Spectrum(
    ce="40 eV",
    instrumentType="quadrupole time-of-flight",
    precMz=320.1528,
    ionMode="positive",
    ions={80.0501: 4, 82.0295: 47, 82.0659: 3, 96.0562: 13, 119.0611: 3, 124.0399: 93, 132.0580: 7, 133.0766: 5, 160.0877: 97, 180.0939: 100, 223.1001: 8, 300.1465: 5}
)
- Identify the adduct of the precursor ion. [M+H]+
- Give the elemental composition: C15H18FN5O2
- Report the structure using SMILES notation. Cc1noc(C)c1C(=O)NCC1CC(F)CN1c1cccnn1
